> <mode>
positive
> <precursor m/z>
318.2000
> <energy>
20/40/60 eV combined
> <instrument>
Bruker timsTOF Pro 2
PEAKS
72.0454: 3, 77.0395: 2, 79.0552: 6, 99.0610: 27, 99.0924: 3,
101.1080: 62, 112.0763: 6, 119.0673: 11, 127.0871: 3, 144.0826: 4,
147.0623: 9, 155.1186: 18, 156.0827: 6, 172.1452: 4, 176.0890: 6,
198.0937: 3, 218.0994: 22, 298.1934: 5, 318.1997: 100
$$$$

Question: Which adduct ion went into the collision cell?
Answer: [M+H]+
Question: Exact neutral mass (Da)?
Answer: 317.1915
Question: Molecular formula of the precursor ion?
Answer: C15H26F2N3O2+
Question: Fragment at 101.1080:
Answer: C5H13N2+
Question: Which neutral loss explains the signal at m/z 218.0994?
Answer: C5H12N2
Question: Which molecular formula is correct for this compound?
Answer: C15H25F2N3O2
Question: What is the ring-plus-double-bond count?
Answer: 4
Question: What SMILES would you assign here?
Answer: C1CCC(C(=O)NCCC(=O)N2CCN(C)CC2)CC1(F)F
